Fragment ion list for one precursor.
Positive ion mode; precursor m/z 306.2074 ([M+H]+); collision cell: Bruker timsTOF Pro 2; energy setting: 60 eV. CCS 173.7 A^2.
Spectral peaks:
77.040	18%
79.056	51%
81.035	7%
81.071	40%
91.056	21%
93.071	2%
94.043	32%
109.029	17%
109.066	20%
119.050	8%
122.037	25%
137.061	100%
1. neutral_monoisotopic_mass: 305.1991
2. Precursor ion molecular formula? C18H28NO3+
3. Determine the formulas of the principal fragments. 137.061 C8H9O2+; 122.037 C7H6O2+; 109.066 C7H9O+; 94.043 C6H6O+; 91.056 C7H7+; 81.071 C6H9+; 79.056 C6H7+; 77.040 C6H5+
4. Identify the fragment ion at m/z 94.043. C6H6O+
5. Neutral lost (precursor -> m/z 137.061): C10H19NO
6. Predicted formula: C18H27NO3
7. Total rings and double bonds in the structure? 6
8. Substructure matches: amide, alcohol, pyrrolidine, furan
9. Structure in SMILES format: C1(C2CCCCC2O)CCCN1C(=O)c1ccoc1C(C)C
